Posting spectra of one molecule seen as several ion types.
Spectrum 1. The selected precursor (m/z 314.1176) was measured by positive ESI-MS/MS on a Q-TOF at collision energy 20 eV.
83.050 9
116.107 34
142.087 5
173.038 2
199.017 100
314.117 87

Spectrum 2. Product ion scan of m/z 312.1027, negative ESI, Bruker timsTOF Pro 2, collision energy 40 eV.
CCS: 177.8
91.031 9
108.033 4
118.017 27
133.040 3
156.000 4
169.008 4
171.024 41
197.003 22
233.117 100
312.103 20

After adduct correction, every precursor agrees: 313.1103 from 314.1176 as [M+H]+; 313.1100 from 312.1027 as [M-H]-.
FORMULA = C13H19N3O4S
FRAGMENTS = from the [M-H]- precursor, 233.117 C12H15N3O2-; 197.003 C7H5N2O3S-; 171.024 C6H7N2O2S-; 118.017 C6H2N2O-; 91.031 C5H3N2-
SMILES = S(C)(=O)(=O)c1ccc(NC(=O)N(C)CC2CCOC2)cn1
